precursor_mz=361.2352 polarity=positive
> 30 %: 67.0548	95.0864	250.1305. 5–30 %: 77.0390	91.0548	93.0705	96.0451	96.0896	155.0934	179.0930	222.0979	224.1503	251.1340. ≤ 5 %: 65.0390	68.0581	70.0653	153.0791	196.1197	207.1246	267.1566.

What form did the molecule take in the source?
[M+H]+
Neutral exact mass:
360.2274
Formula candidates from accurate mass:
C20H31F3O2 (+0.9 ppm), C18H28N6O2 (+1.5 ppm), C26H29F (+7.2 ppm), C15H32N6O2S (-7.8 ppm), C19H33FO5 (-9.1 ppm); 30 CHNOPSFCl formulas within 10 ppm
Q: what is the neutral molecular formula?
C18H28N6O2
Which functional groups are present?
tertiary amine; urea; pyrrolidine; pyrimidine
Suggested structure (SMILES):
CN(Cc1cc(=O)[nH]c(N)n1)C1CCN(C(=O)NC(C2CC2)C2CC2)C1
MS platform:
Bruker timsTOF Pro 2
CE:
40 eV
Collision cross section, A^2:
184.2
